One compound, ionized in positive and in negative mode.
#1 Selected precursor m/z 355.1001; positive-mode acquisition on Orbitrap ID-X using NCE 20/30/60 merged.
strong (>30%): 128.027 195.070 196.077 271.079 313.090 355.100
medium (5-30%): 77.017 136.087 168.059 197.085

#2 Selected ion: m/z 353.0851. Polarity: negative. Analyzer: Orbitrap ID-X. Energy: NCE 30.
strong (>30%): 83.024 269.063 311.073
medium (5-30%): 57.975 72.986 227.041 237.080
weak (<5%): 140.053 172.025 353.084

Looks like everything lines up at 354.0928 from 355.1001 as [M+H]+; 354.0924 from 353.0851 as [M-H]- neutral.
Which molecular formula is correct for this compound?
C13H18N6O2S2
Assign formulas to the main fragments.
from the [M+H]+ precursor, 313.090 C11H17N6OS2+, 271.079 C9H15N6S2+, 168.059 C7H10N3S+, 128.027 C4H6N3S+
Which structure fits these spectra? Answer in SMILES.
CC(=O)Nc1nnc(CCCCCc2nnc(NC(C)=O)s2)s1
